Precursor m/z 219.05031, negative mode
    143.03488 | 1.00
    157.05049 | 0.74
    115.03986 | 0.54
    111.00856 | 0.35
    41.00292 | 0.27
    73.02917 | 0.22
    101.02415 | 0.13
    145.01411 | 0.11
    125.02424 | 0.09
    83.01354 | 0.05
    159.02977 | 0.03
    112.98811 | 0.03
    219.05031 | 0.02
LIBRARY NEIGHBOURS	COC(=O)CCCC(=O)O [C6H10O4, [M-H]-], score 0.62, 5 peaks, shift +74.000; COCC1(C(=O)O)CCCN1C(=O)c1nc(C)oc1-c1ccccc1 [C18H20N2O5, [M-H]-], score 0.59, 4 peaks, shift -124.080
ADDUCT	[M-H]-
FORMULA	C8H12O7
FRAGMENTS	157.05049 C7H9O4-; 145.01411 C5H5O5-; 143.03488 C6H7O4-; 115.03986 C5H7O3-; 111.00856 C5H3O3-; 101.02415 C4H5O3-; 73.02917 C3H5O2-; 41.00292 C2HO-
CLASS	Tricarboxylic acids and derivatives
SMILES	COC(=O)CC(O)(CC(=O)O)C(=O)OC
NAME	dimethyl
INSTRUMENT	Orbitrap ID-X
COLLISION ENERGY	15% (normalized)
